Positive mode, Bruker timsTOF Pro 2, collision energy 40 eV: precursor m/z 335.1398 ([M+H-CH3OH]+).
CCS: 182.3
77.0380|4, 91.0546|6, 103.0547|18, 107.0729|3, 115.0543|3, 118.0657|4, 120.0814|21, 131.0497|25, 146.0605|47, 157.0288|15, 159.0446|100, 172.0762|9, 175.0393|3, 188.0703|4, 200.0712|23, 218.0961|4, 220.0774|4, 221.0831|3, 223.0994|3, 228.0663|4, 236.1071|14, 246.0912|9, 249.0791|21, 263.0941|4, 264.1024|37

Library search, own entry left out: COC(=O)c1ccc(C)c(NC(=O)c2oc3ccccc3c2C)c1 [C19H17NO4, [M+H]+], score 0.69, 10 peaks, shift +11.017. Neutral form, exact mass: 366.1580. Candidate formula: C21H22N2O4. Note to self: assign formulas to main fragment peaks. 200.0712 C12H10NO2+; 159.0446 C10H7O2+; 146.0605 C9H8NO+; 131.0497 C9H7O+; 120.0814 C8H10N+. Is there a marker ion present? 77.0380 = phenyl. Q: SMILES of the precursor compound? COCc1c(C(=O)N(C)CC(=O)Nc2ccc(C)cc2)oc2ccccc12.
